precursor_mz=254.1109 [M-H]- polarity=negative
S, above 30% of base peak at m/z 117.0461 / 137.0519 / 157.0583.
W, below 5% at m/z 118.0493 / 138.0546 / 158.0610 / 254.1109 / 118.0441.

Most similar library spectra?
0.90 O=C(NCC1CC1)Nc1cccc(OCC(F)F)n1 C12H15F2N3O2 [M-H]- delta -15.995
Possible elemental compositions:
C12H15F2N3O (-0.6 ppm), C9H22ClN3OS (+3.8 ppm), C8H22N3O2PS (+4.5 ppm), C7H18FN5O2S (+6.5 ppm), C12H18FN3S (-9.3 ppm); 12 CHNOPSFCl formulas within 10 ppm
Q: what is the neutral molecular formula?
C12H15F2N3O
Which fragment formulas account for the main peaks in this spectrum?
157.0583 C7H7F2N2-, 137.0519 C7H6FN2-, 117.0461 C7H5N2-
Single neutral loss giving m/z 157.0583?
C5H7NO
Which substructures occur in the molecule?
urea, pyridine
What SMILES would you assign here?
Cc1cc(NC(=O)NC2CC2C)cnc1C(F)F
Title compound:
1-[6-(difluoromethyl)-5-methylpyridin-3-yl]-3-[(1R,2R)-2-methylcyclopropyl]urea
Instrument:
Bruker timsTOF Pro 2
Which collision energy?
stepped 20/40/60 eV
Collision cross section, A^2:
160.2
